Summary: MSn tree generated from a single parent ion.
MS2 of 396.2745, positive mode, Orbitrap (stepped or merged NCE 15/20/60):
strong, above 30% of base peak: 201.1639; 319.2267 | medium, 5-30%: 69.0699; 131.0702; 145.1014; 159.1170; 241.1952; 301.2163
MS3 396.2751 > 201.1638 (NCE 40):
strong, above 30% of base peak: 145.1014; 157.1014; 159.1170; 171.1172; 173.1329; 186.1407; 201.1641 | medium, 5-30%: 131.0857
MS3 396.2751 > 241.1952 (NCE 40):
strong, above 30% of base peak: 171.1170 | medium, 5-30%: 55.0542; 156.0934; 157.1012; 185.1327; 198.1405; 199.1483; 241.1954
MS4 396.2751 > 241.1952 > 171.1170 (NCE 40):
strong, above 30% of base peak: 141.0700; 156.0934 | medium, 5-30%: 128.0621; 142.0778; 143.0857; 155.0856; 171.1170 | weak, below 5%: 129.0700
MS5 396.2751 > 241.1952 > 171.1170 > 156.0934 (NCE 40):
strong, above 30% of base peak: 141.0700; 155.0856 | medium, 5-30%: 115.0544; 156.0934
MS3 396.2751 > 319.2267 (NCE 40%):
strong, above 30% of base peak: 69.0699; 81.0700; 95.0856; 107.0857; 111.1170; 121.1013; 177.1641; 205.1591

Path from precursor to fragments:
C22H38NO5+ -(C7H17NO5)-> C15H21+
C22H38NO5+ -(C4H13NO5)-> C18H25+ -(C5H10)-> C13H15+ -(CH3)-> C12H12+
C22H38NO5+ -(C2H7NO2)-> C20H31O3+
1. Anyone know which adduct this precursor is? [M+NH4]+
2. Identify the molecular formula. C22H34O5
3. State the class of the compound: Prenol lipids / Diterpenoids
4. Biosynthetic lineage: Terpenoids > Diterpenoids
5. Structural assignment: CC(=O)OCC1=CCC2C(C)(C)CCCC2(C)C12CCC(C)(CC(=O)O)O2
6. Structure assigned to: 17-Acetoxygrindelic acid
7. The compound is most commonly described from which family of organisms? Asteraceae
